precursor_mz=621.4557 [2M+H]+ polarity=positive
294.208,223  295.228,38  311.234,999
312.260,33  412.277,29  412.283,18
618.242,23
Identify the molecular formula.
C17H30N2O3
Annotation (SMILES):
C(COC1CCOCC1)C(=O)NC1C2CCCC1CC(N)C2
Which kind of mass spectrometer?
Bruker timsTOF Pro 2
CE:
20 eV
CCS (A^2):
247.8
